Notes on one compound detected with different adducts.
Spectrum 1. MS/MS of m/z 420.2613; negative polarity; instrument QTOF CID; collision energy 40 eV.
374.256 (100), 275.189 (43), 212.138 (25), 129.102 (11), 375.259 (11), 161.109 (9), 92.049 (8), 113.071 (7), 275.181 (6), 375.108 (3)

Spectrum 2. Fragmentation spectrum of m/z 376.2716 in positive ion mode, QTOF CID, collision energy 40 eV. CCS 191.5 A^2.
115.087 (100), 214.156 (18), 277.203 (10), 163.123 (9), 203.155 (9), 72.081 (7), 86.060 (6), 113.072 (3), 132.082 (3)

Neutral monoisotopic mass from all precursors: 375.2631 from 420.2613 as [M+HCOO]-; 375.2643 from 376.2716 as [M+H]+.
- What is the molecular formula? C20H33N5O2
- Major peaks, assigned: from the [M+HCOO]- precursor, 374.256 C20H32N5O2-; 275.189 C15H23N4O-; 161.109 C10H13N2-; 129.102 C6H13N2O-; 92.049 C6H6N-
- What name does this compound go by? (2S)-2-amino-3-methyl-N-({[2-(4-phenylpiperazin-1-yl)propyl]carbamoyl}methyl)butanamide
- Annotation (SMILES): CC(C)C(N)C(=O)NCC(=O)NCC(C)N1CCN(c2ccccc2)CC1
